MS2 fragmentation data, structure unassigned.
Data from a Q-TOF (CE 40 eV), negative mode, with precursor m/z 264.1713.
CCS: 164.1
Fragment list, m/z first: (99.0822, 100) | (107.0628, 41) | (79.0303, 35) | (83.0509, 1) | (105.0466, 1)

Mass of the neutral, [M-H]- basis: 264.1713 + 1.0073 = 265.1786 Da
The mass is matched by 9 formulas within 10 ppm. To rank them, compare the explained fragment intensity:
C14H23N3O2 -1.7 ppm, 100%
C12H28NO3P -7.9 ppm, 100%
C13H28ClNO2 -8.6 ppm, 99%
Equal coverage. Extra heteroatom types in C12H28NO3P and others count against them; C14H23N3O2 stands (-1.7 ppm, RDBE 5).
Main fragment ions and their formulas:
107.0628 C6H7N2-, loss of C8H15NO2
99.0822 C6H11O-, loss of C8H11N3O
79.0303 C4H3N2-, loss of C10H19NO2
The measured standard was N-(2,2-diethyl-3-hydroxypropyl)-4-ethylpyrimidine-5-carboxamide (C14H23N3O2), SMILES CCc1ncncc1C(=O)NCC(CC)(CC)CO.
